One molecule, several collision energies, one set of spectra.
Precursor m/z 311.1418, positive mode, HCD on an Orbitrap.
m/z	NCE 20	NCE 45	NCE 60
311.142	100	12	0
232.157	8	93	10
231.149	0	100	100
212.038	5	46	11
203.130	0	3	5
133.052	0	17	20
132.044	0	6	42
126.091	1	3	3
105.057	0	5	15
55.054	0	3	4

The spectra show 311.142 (C15H23N2O3S+) as the strongest signal at low energy, with 231.149 (C14H19N2O+) taking its place at high energy.
Q: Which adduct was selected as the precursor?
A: [M+H]+
Q: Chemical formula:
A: C15H22N2O3S
Q: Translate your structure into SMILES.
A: CN(c1ccc(C(=O)N2CCCCCC2)cc1)S(C)(=O)=O
Q: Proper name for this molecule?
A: N-[4-(1-azepanylcarbonyl)phenyl]-N-methylmethanesulfonamide
